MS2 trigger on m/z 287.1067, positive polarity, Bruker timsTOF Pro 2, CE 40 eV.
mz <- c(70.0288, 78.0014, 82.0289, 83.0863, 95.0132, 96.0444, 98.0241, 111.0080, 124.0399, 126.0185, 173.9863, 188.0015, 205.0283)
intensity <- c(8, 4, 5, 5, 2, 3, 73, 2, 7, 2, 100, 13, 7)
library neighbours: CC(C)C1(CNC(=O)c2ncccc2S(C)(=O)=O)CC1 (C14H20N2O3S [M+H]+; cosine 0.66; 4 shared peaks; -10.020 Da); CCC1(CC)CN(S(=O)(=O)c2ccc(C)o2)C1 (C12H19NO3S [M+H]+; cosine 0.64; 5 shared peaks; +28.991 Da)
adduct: [M+H]+
neutral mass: 286.0987
formula: C12H18N2O4S
fragments: 205.0283 C6H9N2O4S+, 188.0015 C6H6NO4S+, 173.9863 C5H4NO4S+, 124.0399 C6H6NO2+, 82.0289 C4H4NO+
smiles: c1cc(S(=O)(=O)NC)oc1C(=O)NCC1(C)CCC1
